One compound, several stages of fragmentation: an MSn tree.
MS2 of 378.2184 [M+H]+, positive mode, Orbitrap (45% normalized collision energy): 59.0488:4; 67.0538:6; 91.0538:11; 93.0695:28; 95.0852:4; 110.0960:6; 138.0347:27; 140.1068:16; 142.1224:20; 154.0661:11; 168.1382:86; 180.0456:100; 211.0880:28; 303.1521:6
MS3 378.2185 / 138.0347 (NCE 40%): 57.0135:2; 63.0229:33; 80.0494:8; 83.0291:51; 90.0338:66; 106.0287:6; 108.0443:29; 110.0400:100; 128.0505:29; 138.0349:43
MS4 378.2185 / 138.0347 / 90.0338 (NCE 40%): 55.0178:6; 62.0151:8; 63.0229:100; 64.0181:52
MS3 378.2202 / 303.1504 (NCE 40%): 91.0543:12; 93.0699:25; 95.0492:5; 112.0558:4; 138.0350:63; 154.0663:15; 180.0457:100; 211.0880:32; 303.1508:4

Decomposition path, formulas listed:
C20H29FN3O3+, minus C13H24N2O2 gives C7H5FNO+, minus CHFO gives C6H4N+
C20H29FN3O3+, minus C3H9NO gives C17H20FN2O2+
So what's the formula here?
C20H28FN3O3
Q: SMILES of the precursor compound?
COCCN1C2CCC1CC(N(C)C(=O)c1ccc(NC(C)=O)c(F)c1)C2
